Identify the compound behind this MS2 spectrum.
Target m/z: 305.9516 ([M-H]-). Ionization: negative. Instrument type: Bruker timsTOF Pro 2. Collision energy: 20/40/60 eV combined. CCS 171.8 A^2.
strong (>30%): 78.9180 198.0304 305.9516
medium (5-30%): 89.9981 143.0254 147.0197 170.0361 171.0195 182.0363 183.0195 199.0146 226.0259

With [M-H]- as the ion type, we get M = 305.9516 + 1.0073 = 306.9589.
Elemental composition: C11H6BrN3O3, -1.2 ppm, RDBE 10.
Fragments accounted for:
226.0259 C11H4N3O3-, loss of hydrogen bromide (BrH)
198.0304 C10H4N3O2-, loss of CHBrO
182.0363 C10H4N3O-, loss of CHBrO2
147.0197 C7H3N2O2-, loss of C4H2BrNO
78.9180 Br-, loss of C11H5N3O3; bromide
Confirmed: Oc1cncc(-c2nc(-c3ccc(Br)o3)no2)c1 (C11H6BrN3O3).
